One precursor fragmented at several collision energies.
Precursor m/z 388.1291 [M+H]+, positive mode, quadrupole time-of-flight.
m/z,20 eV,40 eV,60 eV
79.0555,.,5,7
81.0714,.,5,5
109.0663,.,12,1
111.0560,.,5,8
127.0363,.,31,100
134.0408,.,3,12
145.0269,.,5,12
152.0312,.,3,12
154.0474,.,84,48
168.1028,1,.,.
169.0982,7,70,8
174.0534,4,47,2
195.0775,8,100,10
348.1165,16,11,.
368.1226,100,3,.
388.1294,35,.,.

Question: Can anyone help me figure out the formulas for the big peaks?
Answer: 368.1226 C17H17F3N3O3+; 348.1165 C17H16F2N3O3+; 195.0775 C9H11N2O3+; 152.0312 C8H4F2N+
Question: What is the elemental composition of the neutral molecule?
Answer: C17H17F4N3O3
Question: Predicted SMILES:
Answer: c1(C2CCOCC2)cc(NC(=O)NCC(F)(F)c2cc(F)cc(F)c2)no1
